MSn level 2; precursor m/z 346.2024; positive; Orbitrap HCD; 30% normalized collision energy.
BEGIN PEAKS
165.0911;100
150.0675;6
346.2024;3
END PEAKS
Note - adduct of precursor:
[M+H]+
Formula:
C20H27NO4
Annotate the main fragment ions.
165.0911 C10H13O2+, 150.0675 C9H10O2+
What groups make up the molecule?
alcohol; methoxy; secondary amine; benzene ring
Which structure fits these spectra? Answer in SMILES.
COc1ccc(CCNCC(O)COc2cccc(C)c2)cc1OC
Identified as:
Bevantolol
